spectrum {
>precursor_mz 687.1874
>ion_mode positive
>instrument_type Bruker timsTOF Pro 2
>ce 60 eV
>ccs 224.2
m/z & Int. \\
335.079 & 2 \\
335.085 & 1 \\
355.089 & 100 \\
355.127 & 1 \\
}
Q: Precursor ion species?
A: [2M+Na]+
Q: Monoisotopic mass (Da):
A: 332.0984
Q: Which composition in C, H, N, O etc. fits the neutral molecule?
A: C14H15F3N2O4
